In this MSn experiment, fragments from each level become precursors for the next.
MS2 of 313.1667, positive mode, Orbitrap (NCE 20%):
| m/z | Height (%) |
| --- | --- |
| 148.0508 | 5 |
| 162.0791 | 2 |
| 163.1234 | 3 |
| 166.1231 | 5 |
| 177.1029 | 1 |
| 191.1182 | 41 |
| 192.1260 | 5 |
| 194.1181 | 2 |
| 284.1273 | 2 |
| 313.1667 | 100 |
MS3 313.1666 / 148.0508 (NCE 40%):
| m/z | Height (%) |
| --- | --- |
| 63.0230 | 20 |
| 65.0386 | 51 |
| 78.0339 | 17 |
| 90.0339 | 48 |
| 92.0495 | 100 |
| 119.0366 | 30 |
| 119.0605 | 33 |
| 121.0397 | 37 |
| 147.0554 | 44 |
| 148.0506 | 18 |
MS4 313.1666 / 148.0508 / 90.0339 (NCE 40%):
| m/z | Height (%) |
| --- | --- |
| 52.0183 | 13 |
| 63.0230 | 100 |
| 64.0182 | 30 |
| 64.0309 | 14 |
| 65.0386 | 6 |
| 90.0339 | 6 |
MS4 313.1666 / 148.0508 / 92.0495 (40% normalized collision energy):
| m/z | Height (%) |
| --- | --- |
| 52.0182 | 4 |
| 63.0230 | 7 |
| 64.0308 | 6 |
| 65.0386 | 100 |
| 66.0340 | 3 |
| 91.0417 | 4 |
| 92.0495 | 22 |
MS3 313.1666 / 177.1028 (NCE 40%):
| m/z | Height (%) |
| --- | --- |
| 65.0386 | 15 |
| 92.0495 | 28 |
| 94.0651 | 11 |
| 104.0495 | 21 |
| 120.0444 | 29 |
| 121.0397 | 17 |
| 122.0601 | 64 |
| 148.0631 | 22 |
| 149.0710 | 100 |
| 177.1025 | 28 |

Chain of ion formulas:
C17H21N4O2+, minus C10H15NO gives C7H6N3O+, minus CH2N2O gives C6H4N+
C17H21N4O2+, minus C10H15NO gives C7H6N3O+, minus CN2O gives C6H6N+
C17H21N4O2+, minus C7H8N2O gives C10H13N2O+
Q: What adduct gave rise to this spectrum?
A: [M+H]+
Q: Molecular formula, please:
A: C17H20N4O2
Q: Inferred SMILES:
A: CCN(CC)c1ccc(C=NNC(=O)c2ccncc2)c(O)c1
Q: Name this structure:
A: 5-(diethylammonio)-2-{(E)-[2-(pyridin-4-ylcarbonyl)hydrazinylidene]methyl}phenolate
